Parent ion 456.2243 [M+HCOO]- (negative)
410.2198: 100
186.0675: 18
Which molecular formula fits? C22H29N5O3. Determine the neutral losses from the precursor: CH2O2 (formic acid from the adduct) to 410.2198. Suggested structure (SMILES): CCC(CC)C(=O)N1CCC(NC(=O)Nc2ccc(Oc3cccnc3)nc2)CC1. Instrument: Orbitrap ID-X. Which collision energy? NCE 15%.
